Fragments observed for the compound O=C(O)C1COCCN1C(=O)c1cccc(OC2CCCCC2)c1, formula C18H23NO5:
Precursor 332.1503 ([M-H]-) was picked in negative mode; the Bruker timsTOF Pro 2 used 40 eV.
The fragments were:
x = [219.1027, 175.1128, 93.0338, 92.0264]
RelativeIntensity = [86, 100, 4, 13]
ann = ["C13H15O3-", "C12H15O-", "C6H5O-", "C6H4O-"]
